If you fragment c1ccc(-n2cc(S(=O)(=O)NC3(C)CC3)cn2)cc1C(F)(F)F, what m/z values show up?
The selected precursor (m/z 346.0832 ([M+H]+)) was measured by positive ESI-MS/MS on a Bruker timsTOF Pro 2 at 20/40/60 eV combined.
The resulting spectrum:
346.084 / 1.00, 212.056 / 0.43, 145.026 / 0.14, 211.048 / 0.14, 173.048 / 0.09, 185.045 / 0.09, 191.042 / 0.09, 277.025 / 0.08
CCS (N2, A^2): 182.0
